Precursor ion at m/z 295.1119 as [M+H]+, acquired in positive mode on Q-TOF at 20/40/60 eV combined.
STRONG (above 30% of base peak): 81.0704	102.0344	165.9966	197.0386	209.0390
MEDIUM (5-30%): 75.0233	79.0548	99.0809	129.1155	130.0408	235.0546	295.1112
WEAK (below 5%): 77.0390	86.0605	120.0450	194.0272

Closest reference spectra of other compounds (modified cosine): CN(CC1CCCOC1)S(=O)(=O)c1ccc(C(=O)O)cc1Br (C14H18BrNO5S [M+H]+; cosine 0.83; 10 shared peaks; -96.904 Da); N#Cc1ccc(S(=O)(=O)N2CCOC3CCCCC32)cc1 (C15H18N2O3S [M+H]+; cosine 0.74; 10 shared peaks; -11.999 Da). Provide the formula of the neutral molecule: C14H18N2O3S. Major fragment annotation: 209.0390 C9H9N2O2S+, 197.0386 C8H9N2O2S+, 165.9966 C7H4NO2S+, 102.0344 C7H4N+, 81.0704 C6H9+. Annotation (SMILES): CN(CC1CCCCO1)S(=O)(=O)c1ccccc1C#N. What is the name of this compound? 2-cyano-N-methyl-N-[(oxan-2-yl)methyl]benzene-1-sulfonamide.
